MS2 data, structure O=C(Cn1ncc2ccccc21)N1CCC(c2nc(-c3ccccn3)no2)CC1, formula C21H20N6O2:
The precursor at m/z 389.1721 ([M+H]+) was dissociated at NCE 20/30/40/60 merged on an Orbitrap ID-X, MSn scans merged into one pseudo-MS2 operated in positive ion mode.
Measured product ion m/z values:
S (30-100%): 131.0603 [C8H7N2+]; 231.1241 [C12H15N4O+]
M (5-30%): 51.0229 [C4H3+]; 55.0542 [C4H7+]; 56.0494 [C3H6N+]; 77.0385 [C6H5+]; 84.0807 [C5H10N+]; 95.0491 [C6H7O+]; 103.0543; 104.0494 [C7H6N+]; 112.0756 [C6H10NO+]; 120.0556 [C6H6N3+]; 243.1240 [C13H15N4O+]; 259.1189 [C13H15N4O2+]; 389.1721 [C21H21N6O2+]
W (0-5%): 78.0338 [C5H4N+]; 82.0651 [C5H8N+]; 96.0443 [C5H6NO+]; 96.0808 [C6H10N+]; 105.0447 [C6H5N2+]
